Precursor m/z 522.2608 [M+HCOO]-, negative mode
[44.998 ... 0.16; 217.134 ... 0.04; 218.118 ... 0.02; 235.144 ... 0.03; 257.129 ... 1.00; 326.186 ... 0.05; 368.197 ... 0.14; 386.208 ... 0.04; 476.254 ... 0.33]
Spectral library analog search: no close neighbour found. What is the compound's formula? C28H35N3O4. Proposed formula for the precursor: C29H36N3O6-. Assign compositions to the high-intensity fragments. 476.254 C28H34N3O4-; 386.208 C21H28N3O4-; 368.197 C21H26N3O3-; 326.186 C19H24N3O2-; 257.129 C15H17N2O2-; 217.134 C13H17N2O-. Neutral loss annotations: CH2O2 (formic acid from the adduct) to 476.254. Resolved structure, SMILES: COc1ccc(C(=O)N(C2CCCC2)C2(C(=O)NCc3ccccc3)CCN(C(C)=O)CC2)cc1. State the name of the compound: 1-ACETYL-N-BENZYL-4-(N-CYCLOPENTYL4-METHOXYBENZAMIDO)PIPERIDINE-4-CARBOXAMIDE. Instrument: Orbitrap ID-X. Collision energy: NCE 20%.
